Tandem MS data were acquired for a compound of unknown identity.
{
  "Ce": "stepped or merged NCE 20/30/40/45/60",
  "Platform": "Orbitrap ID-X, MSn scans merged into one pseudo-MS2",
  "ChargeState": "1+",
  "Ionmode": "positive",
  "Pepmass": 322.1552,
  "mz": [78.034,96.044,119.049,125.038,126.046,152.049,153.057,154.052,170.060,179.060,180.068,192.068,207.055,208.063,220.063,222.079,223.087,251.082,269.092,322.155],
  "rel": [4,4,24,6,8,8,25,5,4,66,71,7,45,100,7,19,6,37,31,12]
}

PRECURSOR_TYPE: [M+H]+
Chemical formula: C19H19N3O2
Report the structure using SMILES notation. COc1ccc(-c2c(C(=O)N3CCCC3)nc3ccccn23)cc1
Name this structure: 1-[3-(4-METHOXYPHENYL)IMIDAZO[1,2-A]PYRIDINE-2-CARBONYL]PYRROLIDINE
